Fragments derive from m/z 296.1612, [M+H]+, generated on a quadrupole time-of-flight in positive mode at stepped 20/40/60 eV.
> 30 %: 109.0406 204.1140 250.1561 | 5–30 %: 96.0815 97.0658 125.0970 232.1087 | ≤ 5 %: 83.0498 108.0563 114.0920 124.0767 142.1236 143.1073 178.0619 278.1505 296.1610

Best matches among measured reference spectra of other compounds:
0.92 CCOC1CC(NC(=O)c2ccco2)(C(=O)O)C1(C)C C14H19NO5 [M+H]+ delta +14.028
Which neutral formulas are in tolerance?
C7H18F5N7 (-1.6 ppm), C14H21N3O4 (+2.4 ppm), C12H26NO5P (-3.2 ppm); 20 CHNOPSFCl formulas within 10 ppm
Q: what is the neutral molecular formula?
C14H21N3O4
Rings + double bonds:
6
Functional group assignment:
carboxylic acid; amide; pyrazole
Structural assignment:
CCOC1CC(NC(=O)c2cc(C)[nH]n2)(C(=O)O)C1(C)C
